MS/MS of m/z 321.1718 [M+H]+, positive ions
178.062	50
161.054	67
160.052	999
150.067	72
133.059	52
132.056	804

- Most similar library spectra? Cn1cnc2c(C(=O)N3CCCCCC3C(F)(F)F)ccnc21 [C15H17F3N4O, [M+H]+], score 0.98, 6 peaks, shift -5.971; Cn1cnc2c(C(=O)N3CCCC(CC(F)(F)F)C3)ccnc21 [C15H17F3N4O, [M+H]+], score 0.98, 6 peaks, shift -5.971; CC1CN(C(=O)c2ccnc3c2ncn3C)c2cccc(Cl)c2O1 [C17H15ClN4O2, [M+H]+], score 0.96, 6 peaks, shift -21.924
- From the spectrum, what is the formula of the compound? C19H20N4O
- Interpreted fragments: 160.052 C8H6N3O+, 132.056 C7H6N3+
- Structure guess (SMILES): CC1CCCN(C(=O)c2ccnc3c2ncn3C)c2ccccc21
- Name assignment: 5-methyl-1-{3-methyl-3H-imidazo[4,5-b]pyridine-7-carbonyl}-2,3,4,5-tetrahydro-1H-1-benzazepine
- MS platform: Bruker timsTOF Pro 2
- Energy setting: 40 eV
- Collision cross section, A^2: 175.5
